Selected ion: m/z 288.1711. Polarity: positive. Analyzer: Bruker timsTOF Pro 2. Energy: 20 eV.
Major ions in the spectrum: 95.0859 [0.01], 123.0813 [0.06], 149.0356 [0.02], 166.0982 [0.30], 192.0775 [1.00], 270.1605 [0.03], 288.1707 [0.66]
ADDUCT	[M+H]+
NEUTRAL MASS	287.1634
PRECURSOR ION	C16H22N3O2+
FRAGMENTS	270.1605 C16H20N3O+; 192.0775 C9H10N3O2+; 166.0982 C8H12N3O+; 123.0813 C8H11O+
NEUTRAL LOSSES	H2O (water) to 270.1605
FORMULA	C16H21N3O2
RDBE	8
GROUPS	amide; pyridine
SMILES	CN(C)C(=O)c1ccc(NC(=O)CC2=CCCCC2)nc1
